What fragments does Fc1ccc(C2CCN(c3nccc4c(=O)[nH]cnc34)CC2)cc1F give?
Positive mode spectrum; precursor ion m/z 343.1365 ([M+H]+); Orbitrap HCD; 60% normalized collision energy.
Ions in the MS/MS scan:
Strong (above 30% of base peak):
175.0614
Medium (5-30%):
119.0239 / 127.0352 / 133.0446 / 148.0504 / 153.0508 / 173.0458 / 201.0770
Weak (below 5%):
120.0555 / 141.0509 / 151.0353 / 162.0534 / 163.0612 / 187.0614
